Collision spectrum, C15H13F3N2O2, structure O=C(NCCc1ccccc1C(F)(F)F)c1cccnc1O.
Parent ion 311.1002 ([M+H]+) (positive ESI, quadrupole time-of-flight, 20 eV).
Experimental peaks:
DOMINANT: 311.100 [C15H14F3N2O2+] / 150.072 / 122.024 [C6H4NO2+]
INTERMEDIATE: 293.090 [C15H12F3N2O+] / 271.087 [C15H12FN2O2+] / 251.081 [C15H11N2O2+] / 173.059 / 121.040 [C6H5N2O+]
MINOR: 190.087 / 190.085 [C9H11F3N+] / 153.052 [C9H7F2+] / 151.054
CCS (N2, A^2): 163.1
